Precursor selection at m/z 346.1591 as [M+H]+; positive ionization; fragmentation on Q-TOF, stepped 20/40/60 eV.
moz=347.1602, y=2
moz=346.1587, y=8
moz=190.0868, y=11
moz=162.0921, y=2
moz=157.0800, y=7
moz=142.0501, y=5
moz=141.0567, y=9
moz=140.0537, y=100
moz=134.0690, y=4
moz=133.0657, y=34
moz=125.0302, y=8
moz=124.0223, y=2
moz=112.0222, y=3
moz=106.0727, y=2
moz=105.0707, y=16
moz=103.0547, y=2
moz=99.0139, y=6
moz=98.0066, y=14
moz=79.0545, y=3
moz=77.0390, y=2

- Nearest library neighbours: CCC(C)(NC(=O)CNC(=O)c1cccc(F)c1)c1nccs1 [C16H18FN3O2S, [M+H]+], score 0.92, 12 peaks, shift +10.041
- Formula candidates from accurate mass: C12H22F3N3O5 (+1.9 ppm), C18H23N3O2S (+2.1 ppm), C10H27N5O4S2 (+4.0 ppm); 59 CHNOPSFCl formulas within 10 ppm
- Based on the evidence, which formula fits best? C18H23N3O2S
- Peak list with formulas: 190.0868 C11H12NO2+, 157.0800 C7H13N2S+, 140.0537 C7H10NS+, 133.0657 C9H9O+, 125.0302 C6H7NS+, 112.0222 C5H6NS+, 105.0707 C8H9+
- Structure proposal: CCC(C)(NC(=O)CNC(=O)c1cc(C)cc(C)c1)c1nccs1
- Identified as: 2-[(3,5-dimethylphenyl)formamido]-N-[2-(1,3-thiazol-2-yl)butan-2-yl]acetamide
